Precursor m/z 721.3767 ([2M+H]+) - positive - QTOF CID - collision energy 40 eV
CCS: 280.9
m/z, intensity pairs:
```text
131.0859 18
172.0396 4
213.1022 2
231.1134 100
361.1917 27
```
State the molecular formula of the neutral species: C23H24N2O2. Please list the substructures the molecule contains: amide; benzene ring; pyridine. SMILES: c12ccccc1c(=O)[nH]c(C(=O)N(CCC)C1CCc3ccccc3C1)c2.
